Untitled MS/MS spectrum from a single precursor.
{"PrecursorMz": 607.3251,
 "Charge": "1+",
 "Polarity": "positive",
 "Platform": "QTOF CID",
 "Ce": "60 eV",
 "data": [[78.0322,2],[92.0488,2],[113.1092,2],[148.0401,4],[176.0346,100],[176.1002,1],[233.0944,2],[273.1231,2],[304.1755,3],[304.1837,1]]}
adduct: [2M+H]+
formula: C16H21N3O3
groups: amide; lactam; tertiary amine; benzene ring; piperazine
smiles: CCC1CN(C)CCN1C(=O)c1cccc2c1OCC(=O)N2
